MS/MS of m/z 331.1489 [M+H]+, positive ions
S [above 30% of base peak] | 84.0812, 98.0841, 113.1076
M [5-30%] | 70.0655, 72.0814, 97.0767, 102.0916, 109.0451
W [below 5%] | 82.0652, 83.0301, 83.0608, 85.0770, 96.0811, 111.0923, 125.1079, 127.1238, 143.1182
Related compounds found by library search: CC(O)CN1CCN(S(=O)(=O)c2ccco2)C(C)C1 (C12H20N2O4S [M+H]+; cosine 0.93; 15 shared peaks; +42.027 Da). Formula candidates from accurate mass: C15H23FN2O3S (+0.9 ppm), C14H25ClF2O4 (+2.1 ppm), C18H19F5 (+2.8 ppm), C13H28FO4PS (-4.2 ppm), C17H21F3O3 (-8.0 ppm); 57 CHNOPSFCl formulas within 10 ppm. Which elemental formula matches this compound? C15H23FN2O3S. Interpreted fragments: 113.1076 C6H13N2+, 109.0451 C7H6F+, 102.0916 C5H12NO+, 98.0841 C5H10N2+, 97.0767 C5H9N2+, 84.0812 C5H10N+, 72.0814 C4H10N+, 70.0655 C4H8N+. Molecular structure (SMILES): Cc1c(F)cccc1S(=O)(=O)N1CCN(CC(C)O)CC1C. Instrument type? Bruker timsTOF Pro 2. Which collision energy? 60 eV. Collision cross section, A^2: 174.6.
